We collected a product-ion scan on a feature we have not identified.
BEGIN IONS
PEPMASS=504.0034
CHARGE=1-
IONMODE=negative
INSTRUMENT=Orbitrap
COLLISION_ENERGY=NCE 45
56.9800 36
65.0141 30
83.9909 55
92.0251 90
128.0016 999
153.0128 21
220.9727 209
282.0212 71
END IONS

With [M-H]- as the ion type, we get M = 504.0034 + 1.0073 = 505.0107.
Mass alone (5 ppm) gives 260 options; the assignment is C17H12Cl2F3N7O2S, error +0.9 ppm, RDBE 13.
Fragment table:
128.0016 C4H3ClN3-, loss of C13H8ClF3N4O2S
92.0251 C4H2N3-, loss of C13H9Cl2F3N4O2S
83.9909 C3H2NS-, loss of C14H9Cl2F3N6O2
Which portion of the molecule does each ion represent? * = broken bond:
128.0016 *c1ncnc(N)c1Cl
92.0251 *c1ncnc(N)c1*
83.9909 *c1cnc(*)s1
Structure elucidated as CC(NC(=O)c1ncnc(N)c1Cl)c1ncc(C(=O)Nc2cc(C(F)(F)F)c(Cl)cn2)s1; its formula is C17H12Cl2F3N7O2S.
